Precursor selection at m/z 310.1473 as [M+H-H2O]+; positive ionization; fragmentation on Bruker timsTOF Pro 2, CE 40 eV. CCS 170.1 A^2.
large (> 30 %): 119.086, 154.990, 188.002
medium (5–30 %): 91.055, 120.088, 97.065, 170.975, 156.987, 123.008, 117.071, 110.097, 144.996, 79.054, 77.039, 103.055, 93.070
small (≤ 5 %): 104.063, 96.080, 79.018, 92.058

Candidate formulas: C16H25NO4S (+0.5 ppm), C16H23ClFN3O (-2.4 ppm), C17H18FN5O (+3.2 ppm), C17H21N5S (-3.6 ppm), C17H26FNS2 (+4.6 ppm); 35 CHNOPSFCl formulas within 10 ppm. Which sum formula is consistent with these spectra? C16H25NO4S. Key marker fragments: 77.039 = phenyl. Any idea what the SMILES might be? c1c(C)cc(C)c(S(=O)(=O)N(C)CC2(O)CCOCC2)c1C.
